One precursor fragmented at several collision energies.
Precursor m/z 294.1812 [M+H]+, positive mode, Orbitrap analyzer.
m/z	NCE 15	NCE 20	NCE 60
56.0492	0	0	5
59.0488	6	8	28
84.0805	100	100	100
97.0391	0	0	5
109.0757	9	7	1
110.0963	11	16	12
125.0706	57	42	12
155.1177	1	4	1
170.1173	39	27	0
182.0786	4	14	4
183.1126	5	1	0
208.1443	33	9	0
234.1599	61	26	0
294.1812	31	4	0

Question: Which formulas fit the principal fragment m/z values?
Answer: 234.1599 C13H20N3O+, 208.1443 C11H18N3O+, 170.1173 C9H16NO2+, 125.0706 C6H9N2O+, 110.0963 C7H12N+, 84.0805 C5H10N+, 59.0488 C3H7O+
Question: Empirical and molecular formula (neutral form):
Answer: C15H23N3O3
Question: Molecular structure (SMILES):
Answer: COC(C)C(=O)N1CCCCC1c1nnc(C2CCC2)o1
